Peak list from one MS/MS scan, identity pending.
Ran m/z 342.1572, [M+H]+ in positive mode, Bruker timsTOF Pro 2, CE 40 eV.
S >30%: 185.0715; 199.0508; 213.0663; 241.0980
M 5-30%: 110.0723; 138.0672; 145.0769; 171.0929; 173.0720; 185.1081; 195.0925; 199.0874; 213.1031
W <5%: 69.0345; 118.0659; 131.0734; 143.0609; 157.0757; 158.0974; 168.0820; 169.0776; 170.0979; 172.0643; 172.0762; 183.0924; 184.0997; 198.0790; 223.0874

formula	C17H19N5O3
groups	ester, amide, methoxy, benzene ring, indole
smiles	O(C)C(=O)c1c(NC(=O)CCCn2cncn2)c2ccccc2n1C
name	methyl 1-methyl-3-[4-(1H-1,2,4-triazol-1-yl)butanamido]-1H-indole-2-carboxylate
